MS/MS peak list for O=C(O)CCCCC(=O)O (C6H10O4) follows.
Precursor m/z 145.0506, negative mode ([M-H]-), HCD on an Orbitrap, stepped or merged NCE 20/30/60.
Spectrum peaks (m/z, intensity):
# +++ [> 30 %]
83.0497 101.0603 145.0500
# ++ [5–30 %]
81.0341 127.0394
